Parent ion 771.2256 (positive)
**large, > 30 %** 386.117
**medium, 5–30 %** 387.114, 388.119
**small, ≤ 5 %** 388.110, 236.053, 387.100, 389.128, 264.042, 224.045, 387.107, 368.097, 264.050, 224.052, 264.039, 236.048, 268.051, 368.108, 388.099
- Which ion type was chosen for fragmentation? [2M+H]+
- Top-ranked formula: C19H19N3O4S
- Proposed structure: Cc1ccc(OCC(=O)Nc2nc(-c3cc(C(N)=O)oc3C)cs2)cc1C
- Which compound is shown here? 4-{2-[2-(3,4-dimethylphenoxy)acetamido]-1,3-thiazol-4-yl}-5-methylfuran-2-carboxamide
- Instrument: Bruker timsTOF Pro 2
- Which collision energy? 40 eV
